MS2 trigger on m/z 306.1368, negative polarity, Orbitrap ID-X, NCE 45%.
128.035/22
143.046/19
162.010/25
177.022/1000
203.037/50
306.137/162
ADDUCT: [M-H]-
FORMULA: C16H22ClN3O
PRECURSOR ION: C16H21ClN3O-
NAME: Cletoquine
SMILES: n1ccc(NC(C)CCCNCCO)c2ccc(Cl)cc12
